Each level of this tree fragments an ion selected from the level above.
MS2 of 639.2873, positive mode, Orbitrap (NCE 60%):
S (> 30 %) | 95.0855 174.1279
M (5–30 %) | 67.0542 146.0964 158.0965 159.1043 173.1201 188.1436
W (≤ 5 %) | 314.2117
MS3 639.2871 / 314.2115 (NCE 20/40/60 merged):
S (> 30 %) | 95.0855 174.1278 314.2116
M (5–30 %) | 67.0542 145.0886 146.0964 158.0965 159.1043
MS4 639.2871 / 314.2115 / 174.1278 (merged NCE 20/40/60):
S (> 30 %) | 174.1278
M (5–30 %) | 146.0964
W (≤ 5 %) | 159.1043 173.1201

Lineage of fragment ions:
C31H37F6N6O2+, minus C11H9F6N5 gives C20H28NO2+, minus C8H12O2 gives C12H16N+
Question: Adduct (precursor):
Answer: [M+H]+
Question: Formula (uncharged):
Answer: C31H36F6N6O2
Question: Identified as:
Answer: Evacetrapib
Question: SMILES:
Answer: Cc1cc(C)c2c(c1)C(N(Cc1cc(C(F)(F)F)cc(C(F)(F)F)c1)c1nnn(C)n1)CCCN2CC1CCC(C(=O)O)CC1
